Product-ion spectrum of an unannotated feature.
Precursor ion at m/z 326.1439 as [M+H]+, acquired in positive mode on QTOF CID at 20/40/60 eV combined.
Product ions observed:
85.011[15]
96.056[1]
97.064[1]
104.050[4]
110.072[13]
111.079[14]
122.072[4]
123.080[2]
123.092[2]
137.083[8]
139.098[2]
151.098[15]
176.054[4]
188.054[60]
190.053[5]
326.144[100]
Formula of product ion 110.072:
C5H8N3+
Determine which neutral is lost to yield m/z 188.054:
C6H10N4
Write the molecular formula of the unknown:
C17H19N5S
Deduced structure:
Cc1nc(-c2ccccc2)sc1CN1CCn2c(C)nnc2C1
